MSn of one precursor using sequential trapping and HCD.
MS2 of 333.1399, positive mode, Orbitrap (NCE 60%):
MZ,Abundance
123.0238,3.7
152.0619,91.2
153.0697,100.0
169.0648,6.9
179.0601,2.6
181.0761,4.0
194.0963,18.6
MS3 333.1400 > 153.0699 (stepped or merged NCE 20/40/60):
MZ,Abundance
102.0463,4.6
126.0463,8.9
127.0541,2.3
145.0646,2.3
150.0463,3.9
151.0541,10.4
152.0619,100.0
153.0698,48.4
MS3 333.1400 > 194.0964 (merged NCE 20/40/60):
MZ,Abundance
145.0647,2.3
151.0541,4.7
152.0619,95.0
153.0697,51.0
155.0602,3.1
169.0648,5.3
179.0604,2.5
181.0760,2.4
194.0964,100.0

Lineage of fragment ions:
C21H18FN2O+ -(C9H9FN2O)-> C12H9+
C21H18FN2O+ -(C7H6FNO)-> C14H12N+
1. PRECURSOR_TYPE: [M+H]+
2. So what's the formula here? C21H17FN2O
3. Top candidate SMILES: CC(=NNC(=O)c1cccc(F)c1)c1ccc(-c2ccccc2)cc1
